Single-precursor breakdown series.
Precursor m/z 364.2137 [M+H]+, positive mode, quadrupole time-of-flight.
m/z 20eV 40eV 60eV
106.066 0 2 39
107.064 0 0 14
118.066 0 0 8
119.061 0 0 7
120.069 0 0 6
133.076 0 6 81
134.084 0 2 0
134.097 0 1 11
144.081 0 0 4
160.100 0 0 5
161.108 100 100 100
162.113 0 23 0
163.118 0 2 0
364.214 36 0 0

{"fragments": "161.108 C10H13N2+; 133.076 C8H9N2+", "formula": "C21H25N5O", "smiles": "C1CCCN1c1ccc(CNc2cc(-c3ccccc3)nn2CCO)cn1", "name": "2-[3-phenyl-5-({[6-(pyrrolidin-1-yl)pyridin-3-yl]methyl}amino)-1H-pyrazol-1-yl]ethan-1-ol"}
